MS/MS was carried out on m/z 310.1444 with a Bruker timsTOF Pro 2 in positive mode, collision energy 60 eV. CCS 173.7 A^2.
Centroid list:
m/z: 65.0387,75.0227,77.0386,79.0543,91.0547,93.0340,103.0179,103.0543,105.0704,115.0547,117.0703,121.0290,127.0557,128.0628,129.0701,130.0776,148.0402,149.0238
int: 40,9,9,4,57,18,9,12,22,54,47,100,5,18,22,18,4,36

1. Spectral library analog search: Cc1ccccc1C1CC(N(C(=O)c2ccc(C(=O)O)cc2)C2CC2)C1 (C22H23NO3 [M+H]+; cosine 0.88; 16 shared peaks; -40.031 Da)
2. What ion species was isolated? [M+H]+
3. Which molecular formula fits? C19H19NO3
4. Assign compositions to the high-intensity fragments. 121.0290 C7H5O2+; 117.0703 C9H9+; 115.0547 C9H7+; 91.0547 C7H7+; 65.0387 C5H5+
5. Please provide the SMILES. c12ccccc1C(CC)N(C(=O)c1cccc(C(=O)O)c1)CC2
6. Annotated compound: 3-(1-ethyl-1,2,3,4-tetrahydroisoquinoline-2-carbonyl)benzoic acid
